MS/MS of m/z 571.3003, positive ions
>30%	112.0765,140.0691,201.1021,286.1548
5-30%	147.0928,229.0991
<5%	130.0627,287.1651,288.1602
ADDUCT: [2M+H]+
FORMULA: C16H19N3O2
SMILES: CCc1ccccc1-c1noc(C2CC(=O)N(CC)C2)n1
INSTRUMENT: Bruker timsTOF Pro 2
COLLISION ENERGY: 40 eV
CCS: 225.3
